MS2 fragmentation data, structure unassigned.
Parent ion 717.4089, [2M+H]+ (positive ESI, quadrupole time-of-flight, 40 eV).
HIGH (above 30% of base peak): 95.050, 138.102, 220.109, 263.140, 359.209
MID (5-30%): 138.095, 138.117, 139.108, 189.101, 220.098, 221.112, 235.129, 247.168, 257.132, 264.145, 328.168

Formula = C19H26N4O3
Smiles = CCN(Cc1occc1C)C(=O)C1CC(=O)N(C)C1c1cnn(C)c1C
